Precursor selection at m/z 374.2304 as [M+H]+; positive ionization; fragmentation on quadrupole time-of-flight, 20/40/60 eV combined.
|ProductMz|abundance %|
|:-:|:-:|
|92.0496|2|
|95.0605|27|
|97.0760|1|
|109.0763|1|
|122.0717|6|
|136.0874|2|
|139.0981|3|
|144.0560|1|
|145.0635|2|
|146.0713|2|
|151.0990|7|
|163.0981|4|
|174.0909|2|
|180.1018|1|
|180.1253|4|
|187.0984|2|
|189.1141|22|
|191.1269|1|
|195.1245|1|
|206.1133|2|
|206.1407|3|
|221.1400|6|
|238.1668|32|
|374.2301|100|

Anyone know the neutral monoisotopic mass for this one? 373.2226. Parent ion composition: C18H28N7O2+. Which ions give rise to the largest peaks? 238.1668 C11H20N5O+, 221.1400 C11H17N4O+, 189.1141 C10H13N4+, 180.1253 C8H14N5+, 163.0981 C8H11N4+, 151.0990 C7H11N4+, 122.0717 C6H8N3+, 95.0605 C5H7N2+. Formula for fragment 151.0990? C7H11N4+. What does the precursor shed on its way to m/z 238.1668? C7H8N2O. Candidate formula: C18H27N7O2. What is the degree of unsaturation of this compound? 9. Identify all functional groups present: amide; methoxy; pyrrolidine; pyrazole; pyrimidine. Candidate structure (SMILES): COC1CN(c2ccnc(N(C)C)n2)CC1NC(=O)CCc1cnn(C)c1.
